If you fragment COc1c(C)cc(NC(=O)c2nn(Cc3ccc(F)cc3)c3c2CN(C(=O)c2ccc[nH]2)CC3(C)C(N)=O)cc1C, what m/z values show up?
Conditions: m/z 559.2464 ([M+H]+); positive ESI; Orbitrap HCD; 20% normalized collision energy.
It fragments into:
94.028, 126 <C5H4NO+> / 109.044, 242 <C7H6F+> / 202.066, 491 / 339.146, 88 <C18H19N4O3+> / 356.171, 89 <C18H22N5O3+> / 358.187, 999 <C18H24N5O3+> / 384.166, 80 <C19H22N5O4+> / 448.214, 187 <C28H26N5O+> / 466.224, 953 <C25H29FN5O3+> / 492.203, 101 <C29H26N5O3+> / 514.224, 122 <C29H29FN5O3+> / 559.246, 256 <C30H32FN6O4+>
